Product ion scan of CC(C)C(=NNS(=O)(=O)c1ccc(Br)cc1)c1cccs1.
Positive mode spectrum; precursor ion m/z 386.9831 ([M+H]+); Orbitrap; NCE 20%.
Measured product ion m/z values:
84.0026/2 | 110.0057/45 | 125.0167/11 | 125.0292/17 | 125.0416/5 | 137.0418/18 | 140.0402/3 | 150.0370/8 | 151.0450/5 | 152.0527/13 | 153.0477/4 | 153.0605/26 | 167.0637/30 | 168.0715/61 | 202.9159/2 | 218.9113/3 | 235.9378/4 | 302.9798/2 | 386.9829/100
